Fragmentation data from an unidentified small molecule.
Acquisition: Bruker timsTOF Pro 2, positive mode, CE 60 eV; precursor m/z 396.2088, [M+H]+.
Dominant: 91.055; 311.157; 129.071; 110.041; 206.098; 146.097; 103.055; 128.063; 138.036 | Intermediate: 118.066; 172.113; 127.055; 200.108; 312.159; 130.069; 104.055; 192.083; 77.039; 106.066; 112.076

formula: C23H26FN3O2
smiles: O=C(Nc1ccc(F)cc1)C1CCN(C(C(=O)NC2CC2)c2ccccc2)CC1
